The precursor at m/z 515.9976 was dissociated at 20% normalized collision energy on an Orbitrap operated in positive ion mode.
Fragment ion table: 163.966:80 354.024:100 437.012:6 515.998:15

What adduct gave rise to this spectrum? [M+H]+
Formula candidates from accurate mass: C15H16Cl2FN5O6S2 (0.0 ppm), C23H12Cl2FN3O4S (-1.2 ppm), C20H13Cl2F2N3O5S (-3.5 ppm); 267 CHNOPSFCl formulas within 5 ppm
Neutral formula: C20H13Cl2F2N3O5S
Q: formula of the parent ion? C20H14Cl2F2N3O5S+
Major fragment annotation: 354.024 C18H7ClF2N3O+
What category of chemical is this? Organoheterocyclic compounds > Benzofurans > Dibenzofurans
Structure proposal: CS(=O)(=O)Nc1ccc2oc3c(OC(F)F)ccc(C(=O)Nc4c(Cl)cncc4Cl)c3c2c1
Which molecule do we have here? Oglemilast
